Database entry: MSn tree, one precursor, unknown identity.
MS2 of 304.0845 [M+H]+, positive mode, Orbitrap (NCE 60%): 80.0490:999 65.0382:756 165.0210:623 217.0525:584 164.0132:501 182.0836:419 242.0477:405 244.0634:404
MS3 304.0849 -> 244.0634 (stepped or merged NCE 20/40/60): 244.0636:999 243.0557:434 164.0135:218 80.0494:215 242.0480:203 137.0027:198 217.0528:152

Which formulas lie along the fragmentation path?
C15H15ClN3O2+ -(C2H4O2)-> C13H11ClN3+
Question: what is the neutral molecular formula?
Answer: C15H14ClN3O2
Question: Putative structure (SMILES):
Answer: COC(CNc1ncnc2ccc(Cl)cc12)c1ccco1
